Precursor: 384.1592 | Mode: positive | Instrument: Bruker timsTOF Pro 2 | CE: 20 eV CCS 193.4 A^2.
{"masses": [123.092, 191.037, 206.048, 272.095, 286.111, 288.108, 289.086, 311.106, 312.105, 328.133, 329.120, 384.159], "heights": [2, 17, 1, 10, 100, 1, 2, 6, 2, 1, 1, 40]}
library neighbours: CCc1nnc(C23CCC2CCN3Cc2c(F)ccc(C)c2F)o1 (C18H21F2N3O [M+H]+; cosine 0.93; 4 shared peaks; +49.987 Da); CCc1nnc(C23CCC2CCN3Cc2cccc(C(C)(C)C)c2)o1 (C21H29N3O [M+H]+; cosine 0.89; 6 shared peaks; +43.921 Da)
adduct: [M+H]+
candidate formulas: C20H22ClN5O (+1.7 ppm), C16H27ClFNO6 (+2.2 ppm), C14H21N7O6 (-8.9 ppm); 96 CHNOPSFCl formulas within 10 ppm
formula: C20H22ClN5O
groups: tertiary amine, benzene ring, pyrrolidine, pyrazole, aryl chloride
smiles: CCc1nnc(C23CCC2CCN3Cc2ccn(-c3ccc(Cl)cc3)n2)o1
